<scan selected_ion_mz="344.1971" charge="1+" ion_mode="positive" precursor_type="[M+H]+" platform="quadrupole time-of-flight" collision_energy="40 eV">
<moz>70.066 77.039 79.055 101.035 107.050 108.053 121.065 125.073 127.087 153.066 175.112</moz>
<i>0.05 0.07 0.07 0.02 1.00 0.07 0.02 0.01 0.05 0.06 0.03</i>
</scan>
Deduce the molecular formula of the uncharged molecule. C19H25N3O3. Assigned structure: O=C(NCc1ccccc1OC1CCCC1)N1CC(=O)N(C2CC2)C1. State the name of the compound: N-{[2-(cyclopentyloxy)phenyl]methyl}-3-cyclopropyl-4-oxoimidazolidine-1-carboxamide.
